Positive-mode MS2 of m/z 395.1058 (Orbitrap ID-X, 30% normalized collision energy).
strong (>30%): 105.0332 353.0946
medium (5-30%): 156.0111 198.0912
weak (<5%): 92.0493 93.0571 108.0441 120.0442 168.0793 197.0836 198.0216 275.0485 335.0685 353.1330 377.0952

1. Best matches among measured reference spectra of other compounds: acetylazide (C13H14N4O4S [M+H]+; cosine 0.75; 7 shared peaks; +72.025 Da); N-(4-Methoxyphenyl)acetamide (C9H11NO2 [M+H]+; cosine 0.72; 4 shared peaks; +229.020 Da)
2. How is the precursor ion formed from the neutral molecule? [M+H]+
3. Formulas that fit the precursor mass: C21H18N2O4S (-0.5 ppm), C10H23FN4O7S2 (-1.8 ppm), C18H19FN2O5S (-3.4 ppm), C12H27ClN2O6S2 (-3.5 ppm); 97 CHNOPSFCl formulas within 5 ppm
4. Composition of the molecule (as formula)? C21H18N2O4S
5. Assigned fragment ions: 353.0946 C19H17N2O3S+; 156.0111 C6H6NO2S+; 105.0332 C7H5O+
6. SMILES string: CC(=O)Nc1ccc(S(=O)(=O)Nc2ccc(C(=O)c3ccccc3)cc2)cc1
